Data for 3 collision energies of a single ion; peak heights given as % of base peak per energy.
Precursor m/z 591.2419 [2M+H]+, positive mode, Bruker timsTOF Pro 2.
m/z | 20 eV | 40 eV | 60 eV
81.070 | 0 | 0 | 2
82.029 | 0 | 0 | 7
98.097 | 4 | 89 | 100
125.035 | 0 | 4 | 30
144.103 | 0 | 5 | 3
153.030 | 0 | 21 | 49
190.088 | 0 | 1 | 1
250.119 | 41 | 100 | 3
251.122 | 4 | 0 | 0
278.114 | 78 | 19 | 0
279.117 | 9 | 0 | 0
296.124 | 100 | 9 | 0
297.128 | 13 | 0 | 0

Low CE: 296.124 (C13H18N3O5+) most intense. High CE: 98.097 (C6H12N+) most intense.
Fragments	296.124 C13H18N3O5+, 278.114 C13H16N3O4+, 250.119 C12H16N3O3+, 153.030 C6H5N2O3+, 125.035 C5H5N2O2+, 98.097 C6H12N+
Formula	C13H17N3O5
Smiles	O=C(Cn1ccc(=O)[nH]c1=O)NC1(C(=O)O)CCCCC1
